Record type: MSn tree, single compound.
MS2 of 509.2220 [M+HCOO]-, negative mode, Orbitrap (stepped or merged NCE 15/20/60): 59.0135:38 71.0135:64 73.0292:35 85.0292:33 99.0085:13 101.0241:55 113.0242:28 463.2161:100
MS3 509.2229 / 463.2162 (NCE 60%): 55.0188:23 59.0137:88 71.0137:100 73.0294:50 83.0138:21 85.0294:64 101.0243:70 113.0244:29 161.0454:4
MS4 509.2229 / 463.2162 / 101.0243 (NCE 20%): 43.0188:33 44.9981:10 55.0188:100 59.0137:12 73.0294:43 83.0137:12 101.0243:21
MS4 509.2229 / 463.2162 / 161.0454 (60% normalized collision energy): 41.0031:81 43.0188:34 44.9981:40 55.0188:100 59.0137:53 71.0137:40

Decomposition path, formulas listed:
C22H37O13-, minus CH2O2 gives C21H35O11-, minus C17H30O8 gives C4H5O3-
C22H37O13-, minus CH2O2 gives C21H35O11-, minus C15H26O6 gives C6H9O5-
Determine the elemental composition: C21H36O11. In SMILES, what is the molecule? CC1(C)C2CC(OC3OC(COC4OCC(O)(CO)C4O)C(O)C(O)C3O)C1(C)CC2O.
